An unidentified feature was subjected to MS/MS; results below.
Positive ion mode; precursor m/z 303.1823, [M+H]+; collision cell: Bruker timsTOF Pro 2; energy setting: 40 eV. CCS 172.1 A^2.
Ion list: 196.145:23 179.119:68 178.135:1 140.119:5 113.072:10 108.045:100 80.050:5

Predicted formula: C16H22N4O2
Can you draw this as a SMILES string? CCc1nnc(CC2CCC(NC(=O)c3c[nH]cc3C)C2)o1
